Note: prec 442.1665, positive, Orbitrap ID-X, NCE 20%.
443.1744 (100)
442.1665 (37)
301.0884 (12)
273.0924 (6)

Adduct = [M]+
Candidate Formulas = C22H26N4O4S (-1.0 ppm), C15H29F3O11 (+1.9 ppm), C16H31ClN4O6S (+4.0 ppm), C10H30Cl2FN10O2P (+4.2 ppm), C19H28Cl2N6O2 (+4.5 ppm); 111 CHNOPSFCl formulas within 5 ppm
Formula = C22H26N4O4S
Class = Organoheterocyclic compounds / Azoles
Smiles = COc1ccc(-n2c(N(C)C)nc3cc(C(=O)N4CCC5(CC4)OCCO5)sc32)cc1
